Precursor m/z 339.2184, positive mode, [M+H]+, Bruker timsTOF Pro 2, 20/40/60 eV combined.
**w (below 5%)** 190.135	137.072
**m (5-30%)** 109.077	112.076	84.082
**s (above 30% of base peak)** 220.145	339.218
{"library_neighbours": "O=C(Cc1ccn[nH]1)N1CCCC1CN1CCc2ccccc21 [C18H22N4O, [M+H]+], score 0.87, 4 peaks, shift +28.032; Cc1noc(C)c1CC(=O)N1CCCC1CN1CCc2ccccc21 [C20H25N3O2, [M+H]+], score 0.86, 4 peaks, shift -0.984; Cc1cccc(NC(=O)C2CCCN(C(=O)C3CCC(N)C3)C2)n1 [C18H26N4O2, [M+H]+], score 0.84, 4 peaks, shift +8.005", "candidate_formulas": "C17H35FOS2 (-0.6 ppm), C20H26N4O (+1.4 ppm), C14H28F2N4O3 (-5.4 ppm), C12H27FN6O4 (+9.9 ppm); 26 CHNOPSFCl formulas within 10 ppm", "formula": "C20H26N4O", "fragments": "220.145 C12H18N3O+, 112.076 C6H10NO+, 109.077 C6H9N2+, 84.082 C5H10N+", "smiles": "Cc1n[nH]c(C)c1CC(=O)N1CCCC1CN1CCc2ccccc21"}
